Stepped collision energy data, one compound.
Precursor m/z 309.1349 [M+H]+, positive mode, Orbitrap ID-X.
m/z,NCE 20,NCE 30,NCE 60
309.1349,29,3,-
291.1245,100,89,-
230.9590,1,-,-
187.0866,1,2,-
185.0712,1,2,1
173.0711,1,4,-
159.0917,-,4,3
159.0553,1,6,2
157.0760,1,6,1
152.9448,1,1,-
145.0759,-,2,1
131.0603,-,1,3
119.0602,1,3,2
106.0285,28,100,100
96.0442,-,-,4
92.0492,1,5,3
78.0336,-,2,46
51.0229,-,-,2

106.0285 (C6H4NO+) becomes the base peak at high energy, while 291.1245 (C17H15N4O+) holds that role at low energy.
Q: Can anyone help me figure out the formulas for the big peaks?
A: 291.1245 C17H15N4O+; 106.0285 C6H4NO+; 78.0336 C5H4N+
Q: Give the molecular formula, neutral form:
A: C17H16N4O2
Q: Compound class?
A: Pyrazoles
Q: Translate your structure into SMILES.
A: C(=O)(Nc1c(C)n(C)n(-c2ccccc2)c1=O)c1cccnc1
Q: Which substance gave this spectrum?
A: nifenazone
